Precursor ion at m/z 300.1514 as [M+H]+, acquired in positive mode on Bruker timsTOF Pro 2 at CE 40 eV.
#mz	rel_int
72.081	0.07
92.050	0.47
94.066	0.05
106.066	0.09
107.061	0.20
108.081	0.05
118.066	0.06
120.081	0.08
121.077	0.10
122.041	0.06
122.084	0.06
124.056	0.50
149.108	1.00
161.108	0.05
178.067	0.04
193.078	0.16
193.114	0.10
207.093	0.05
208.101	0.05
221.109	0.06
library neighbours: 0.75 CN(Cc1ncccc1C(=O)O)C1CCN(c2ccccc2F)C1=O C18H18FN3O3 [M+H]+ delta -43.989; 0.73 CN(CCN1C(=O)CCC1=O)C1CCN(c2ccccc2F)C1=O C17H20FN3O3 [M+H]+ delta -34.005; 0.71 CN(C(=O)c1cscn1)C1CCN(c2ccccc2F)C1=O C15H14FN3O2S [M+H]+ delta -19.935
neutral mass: 299.1434
formula: C17H18FN3O
precursor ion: C17H19FN3O+
fragments: 193.114 C11H14FN2+, 193.078 C10H10FN2O+, 149.108 C9H13N2+, 124.056 C7H7FN+, 120.081 C8H10N+, 107.061 C6H7N2+, 106.066 C7H8N+, 92.050 C6H6N+
smiles: CN(Cc1ccccn1)C1CCN(c2ccccc2F)C1=O
